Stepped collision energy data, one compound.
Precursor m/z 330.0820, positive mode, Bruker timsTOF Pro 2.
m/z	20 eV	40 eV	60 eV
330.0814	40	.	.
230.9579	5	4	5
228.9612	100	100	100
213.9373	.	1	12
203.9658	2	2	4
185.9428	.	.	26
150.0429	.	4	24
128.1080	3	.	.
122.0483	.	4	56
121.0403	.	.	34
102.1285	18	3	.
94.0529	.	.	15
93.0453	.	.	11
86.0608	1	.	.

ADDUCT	[M+H]+
FRAGMENTS	228.9612 C7H6BrN2O2+, 213.9373 C6H3BrN2O2+, 185.9428 C5H3BrN2O+, 150.0429 C7H6N2O2+, 122.0483 C6H6N2O+, 121.0403 C6H5N2O+, 102.1285 C6H16N+, 94.0529 C5H6N2+
FORMULA	C13H20BrN3O2
NAME	1-(5-bromo-1-methyl-2-oxo-1,2-dihydropyridin-4-yl)-3,3-dipropylurea
SMILES	CCCN(CCC)C(=O)Nc1cc(=O)n(C)cc1Br
